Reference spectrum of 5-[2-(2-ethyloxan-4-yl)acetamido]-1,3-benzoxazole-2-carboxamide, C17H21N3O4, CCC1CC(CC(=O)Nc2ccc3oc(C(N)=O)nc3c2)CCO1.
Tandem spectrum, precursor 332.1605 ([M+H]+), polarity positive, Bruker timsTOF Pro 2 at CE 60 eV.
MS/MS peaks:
{"peaks": {"77.0391": [2.2, "C6H5+"],"78.0342": [5.8, "C5H4N+"],"80.0136": 3.8,"80.0500": [4.6, "C5H6N+"],"81.0700": [2.3, "C6H9+"],"90.0334": [3.2, "C6H4N+"],"91.0549": [2.4, "C7H7+"],"93.0706": [4.6, "C7H9+"],"95.0859": [15.0, "C7H11+"],"105.0453": [13.2, "C6H5N2+"],"106.0295": 20.9,"107.0617": [2.2, "C6H7N2+"],"108.0449": [7.6, "C6H6NO+"],"111.0820": [7.0, "C7H11O+"],"133.0401": [100.0, "C7H5N2O+"],"135.0551": [8.2, "C7H7N2O+"],"161.0347": [4.5, "C8H5N2O2+"]}}
Collision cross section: 188.1
